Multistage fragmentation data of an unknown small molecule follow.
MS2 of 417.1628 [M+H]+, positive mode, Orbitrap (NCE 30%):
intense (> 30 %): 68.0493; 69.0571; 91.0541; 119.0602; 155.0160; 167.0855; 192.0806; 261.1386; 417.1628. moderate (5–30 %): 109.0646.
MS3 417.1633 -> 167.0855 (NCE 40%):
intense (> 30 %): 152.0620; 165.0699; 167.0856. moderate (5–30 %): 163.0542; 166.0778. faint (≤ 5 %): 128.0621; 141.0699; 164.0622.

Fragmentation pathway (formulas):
C25H25N2O2S+ -(C12H14N2O2S)-> C13H11+
1. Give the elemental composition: C25H24N2O2S
2. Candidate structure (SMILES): Cc1ccc(S(=O)(=O)N2CCC(C(C#N)(c3ccccc3)c3ccccc3)C2)cc1
